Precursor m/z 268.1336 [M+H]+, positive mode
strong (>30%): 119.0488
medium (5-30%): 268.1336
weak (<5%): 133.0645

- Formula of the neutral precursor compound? C17H17NO2
- Connectivity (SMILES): Cc1cccc(C(=O)NC2COc3ccccc3C2)c1
- MS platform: Orbitrap ID-X
- Collision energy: NCE 20
